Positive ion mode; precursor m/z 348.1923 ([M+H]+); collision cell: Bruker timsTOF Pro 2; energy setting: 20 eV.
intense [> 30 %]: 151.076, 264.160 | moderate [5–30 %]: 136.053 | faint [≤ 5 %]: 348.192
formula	C18H25N3O4
precursor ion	C18H26N3O4+
smiles	COc1cccc(CNC(c2nc(C)no2)C2CCOCC2)c1OC
